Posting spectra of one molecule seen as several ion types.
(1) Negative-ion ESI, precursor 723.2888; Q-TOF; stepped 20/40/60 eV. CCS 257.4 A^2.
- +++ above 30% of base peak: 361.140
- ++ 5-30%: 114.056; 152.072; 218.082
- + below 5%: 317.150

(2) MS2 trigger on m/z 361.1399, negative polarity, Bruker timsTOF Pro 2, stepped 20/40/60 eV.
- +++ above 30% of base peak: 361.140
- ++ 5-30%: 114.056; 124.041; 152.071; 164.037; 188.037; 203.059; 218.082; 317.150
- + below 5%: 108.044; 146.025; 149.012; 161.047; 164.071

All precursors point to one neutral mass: 362.1480 from 723.2888 as [2M-H]-; 362.1472 from 361.1399 as [M-H]-.
formula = C18H22N2O6
fragments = from the [2M-H]- precursor, 361.140 C18H21N2O6-; 317.150 C17H21N2O4-; 218.082 C12H12NO3-; 152.072 C8H10NO2-; 114.056 C5H8NO2-
smiles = C(=O)(O)C1CCCN1C(=O)C1CC(=O)N(c2ccc(OC)cc2OC)C1
name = (2R)-1-[1-(2,4-dimethoxyphenyl)-5-oxopyrrolidine-3-carbonyl]pyrrolidine-2-carboxylic acid
